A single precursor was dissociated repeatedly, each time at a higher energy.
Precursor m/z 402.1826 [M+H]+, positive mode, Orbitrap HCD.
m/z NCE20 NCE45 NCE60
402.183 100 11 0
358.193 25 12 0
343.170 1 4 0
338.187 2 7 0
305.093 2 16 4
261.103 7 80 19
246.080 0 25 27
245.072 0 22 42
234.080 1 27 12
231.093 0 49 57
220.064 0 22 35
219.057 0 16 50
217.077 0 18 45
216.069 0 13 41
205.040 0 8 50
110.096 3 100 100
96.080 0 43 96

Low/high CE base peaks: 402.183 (C21H25FN3O4+) / 110.096 (C7H12N+).
FRAGMENTS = 358.193 C20H25FN3O2+, 305.093 C15H14FN2O4+, 261.103 C14H14FN2O2+, 246.080 C13H11FN2O2+, 245.072 C13H10FN2O2+, 234.080 C12H11FN2O2+, 231.093 C13H12FN2O+, 220.064 C11H9FN2O2+
FORMULA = C21H24FN3O4
SMILES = COc1c(N2CC3CCCNC3C2)c(F)cc2c(=O)c(C(=O)O)cn(C3CC3)c12
NAME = Moxifloxacin
